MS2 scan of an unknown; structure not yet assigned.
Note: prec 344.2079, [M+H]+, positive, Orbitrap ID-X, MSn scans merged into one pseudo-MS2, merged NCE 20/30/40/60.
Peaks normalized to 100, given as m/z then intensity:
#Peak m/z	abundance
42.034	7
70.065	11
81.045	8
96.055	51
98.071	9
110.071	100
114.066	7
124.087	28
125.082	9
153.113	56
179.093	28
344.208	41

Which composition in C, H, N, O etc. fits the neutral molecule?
C18H25N5O2
Output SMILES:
CCC(C)Oc1ccc(NC(=O)N2CCCn3nc(N)cc3C2)cc1
